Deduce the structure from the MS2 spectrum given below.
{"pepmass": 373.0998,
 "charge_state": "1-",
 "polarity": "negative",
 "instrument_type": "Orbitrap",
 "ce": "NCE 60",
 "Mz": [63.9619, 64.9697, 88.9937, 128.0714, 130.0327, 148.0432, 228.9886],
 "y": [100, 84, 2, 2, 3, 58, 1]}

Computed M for [M+Cl]-: 373.0998 - 34.9694 = 338.1304
34 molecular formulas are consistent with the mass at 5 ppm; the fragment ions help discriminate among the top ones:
C9H22N8O2S2 -0.9 ppm, 100%
C16H22N2O4S +1.1 ppm, 99%
C13H23FN2O5S -2.3 ppm, 99%
C11H23ClN6O2S +3.6 ppm, 99%
C10H23N6O3PS +4.1 ppm, 99%
Peak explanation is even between C16H22N2O4S and C9H22N8O2S2. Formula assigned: C16H22N2O4S (+1.1 ppm, RDBE 7).
Main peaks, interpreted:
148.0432 C5H10NO2S-, loss of C11H12ClNO2
64.9697 HO2S-, loss of C16H21ClN2O2
63.9619 O2S-, loss of C16H22ClN2O2
Substructures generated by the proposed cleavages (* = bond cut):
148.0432 *C1CCCN(S(*)(=O)=O)C1
Formula C16H22N2O4S - structure O=C(O)C1CCCN(S(=O)(=O)N(Cc2ccccc2)C2CC2)C1.
Exact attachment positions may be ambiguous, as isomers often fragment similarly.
